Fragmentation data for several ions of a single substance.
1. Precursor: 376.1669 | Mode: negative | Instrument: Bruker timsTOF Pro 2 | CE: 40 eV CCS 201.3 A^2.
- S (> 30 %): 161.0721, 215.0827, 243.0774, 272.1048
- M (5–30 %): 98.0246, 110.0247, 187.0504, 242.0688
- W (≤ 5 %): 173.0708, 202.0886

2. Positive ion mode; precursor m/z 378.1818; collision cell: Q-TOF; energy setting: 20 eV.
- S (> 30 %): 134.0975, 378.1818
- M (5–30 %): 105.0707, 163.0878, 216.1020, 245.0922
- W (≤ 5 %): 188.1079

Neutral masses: 377.1742 from 376.1669 as [M-H]-, 377.1745 from 378.1818 as [M+H]+.
1. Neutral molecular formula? C22H23N3O3
2. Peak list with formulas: from the [M+H]+ precursor, 245.0922 C13H13N2O3+, 216.1020 C13H14NO2+, 163.0878 C9H11N2O+, 134.0975 C9H12N+, 105.0707 C8H9+
3. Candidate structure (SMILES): O=C1CCc2cc(NC(=O)C3CC(=O)N(CCc4ccccc4)C3)ccc2N1
4. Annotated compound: 5-oxo-N-(2-oxo-1,2,3,4-tetrahydroquinolin-6-yl)-1-(2-phenylethyl)pyrrolidine-3-carboxamide
